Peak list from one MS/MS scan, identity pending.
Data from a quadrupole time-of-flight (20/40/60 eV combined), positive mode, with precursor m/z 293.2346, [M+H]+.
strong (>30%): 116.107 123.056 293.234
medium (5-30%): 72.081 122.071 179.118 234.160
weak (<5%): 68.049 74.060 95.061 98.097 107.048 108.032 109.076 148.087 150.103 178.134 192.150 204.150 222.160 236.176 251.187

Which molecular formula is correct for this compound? C16H28N4O. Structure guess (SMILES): CCc1c(C(=O)NC2CN(C(C)C)C2)cnn1CC(C)C. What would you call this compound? 5-ethyl-1-(2-methylpropyl)-N-[1-(propan-2-yl)azetidin-3-yl]-1H-pyrazole-4-carboxamide.
